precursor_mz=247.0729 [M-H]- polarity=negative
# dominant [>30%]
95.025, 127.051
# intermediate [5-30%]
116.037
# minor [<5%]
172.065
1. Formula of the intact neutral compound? C12H12N2O4
2. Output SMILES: COCCc1nc(-c2ccc(C(=O)O)cc2)no1
3. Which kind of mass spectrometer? Bruker timsTOF Pro 2
4. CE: 40 eV
5. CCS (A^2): 178.1
